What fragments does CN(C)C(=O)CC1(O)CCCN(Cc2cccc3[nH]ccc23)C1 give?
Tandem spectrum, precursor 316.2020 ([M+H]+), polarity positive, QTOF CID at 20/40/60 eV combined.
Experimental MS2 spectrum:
(316.2024,21)  (187.1448,14)  (169.1341,4)  (130.0657,100)  (103.0544,6)  (96.0809,7)  (77.0386,4)
Ion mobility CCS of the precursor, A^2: 174.8
